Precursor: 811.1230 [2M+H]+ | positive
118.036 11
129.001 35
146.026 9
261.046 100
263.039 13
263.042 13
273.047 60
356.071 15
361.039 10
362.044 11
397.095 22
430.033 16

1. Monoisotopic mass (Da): 405.0584
2. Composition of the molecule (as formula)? C15H20ClN3O4S2
3. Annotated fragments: 129.001 C5H5O2S+
4. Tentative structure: NC(=O)CSCCC(=O)Nc1ccc(Cl)c(S(=O)(=O)N2CCCC2)c1
5. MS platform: Bruker timsTOF Pro 2
6. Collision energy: 60 eV
7. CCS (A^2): 257.4
